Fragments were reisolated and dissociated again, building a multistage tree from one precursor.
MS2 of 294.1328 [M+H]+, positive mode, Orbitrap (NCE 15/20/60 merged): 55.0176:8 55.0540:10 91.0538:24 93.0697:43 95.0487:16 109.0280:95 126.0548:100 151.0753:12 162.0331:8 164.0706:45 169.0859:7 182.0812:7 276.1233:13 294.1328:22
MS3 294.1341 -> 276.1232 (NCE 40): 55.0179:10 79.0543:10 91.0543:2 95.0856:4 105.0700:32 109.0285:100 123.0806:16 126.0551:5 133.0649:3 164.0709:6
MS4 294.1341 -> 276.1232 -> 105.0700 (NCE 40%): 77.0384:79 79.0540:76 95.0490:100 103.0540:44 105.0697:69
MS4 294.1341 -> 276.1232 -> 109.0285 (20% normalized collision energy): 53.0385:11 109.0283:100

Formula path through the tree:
C15H20NO5+ -(H2O)-> C15H18NO4+ -(C7H9NO4)-> C8H9+
C15H20NO5+ -(H2O)-> C15H18NO4+ -(C9H13NO2)-> C6H5O2+
1. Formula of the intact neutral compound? C15H19NO5
2. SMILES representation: Cc1coc(C(=O)NC2CCOC3(C2)CC(C(=O)O)C3)c1
